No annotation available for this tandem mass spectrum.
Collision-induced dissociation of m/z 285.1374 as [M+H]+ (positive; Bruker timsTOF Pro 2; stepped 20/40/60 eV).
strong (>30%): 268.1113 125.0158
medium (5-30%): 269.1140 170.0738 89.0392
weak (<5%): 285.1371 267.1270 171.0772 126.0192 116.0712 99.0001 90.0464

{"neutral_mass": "284.1292", "precursor_ion": "C14H22ClN2O2+", "fragments": "268.1113 C14H19ClNO2+, 267.1270 C14H20ClN2O+, 170.0738 C9H13ClN+, 125.0158 C7H6Cl+, 89.0392 C7H5+", "neutral_losses": "H3N (ammonia) to 268.1113, H2O (water) to 267.1270", "diagnostic_ions": "125.0158 = chlorobenzyl", "formula": "C14H21ClN2O2", "rdbe": "5", "groups": "amide; alcohol; primary amine; benzene ring; aryl chloride", "smiles": "C(=O)(CC(CN)CO)N(CC)Cc1ccccc1Cl", "name": "4-amino-N-[(2-chlorophenyl)methyl]-N-ethyl-3-(hydroxymethyl)butanamide"}
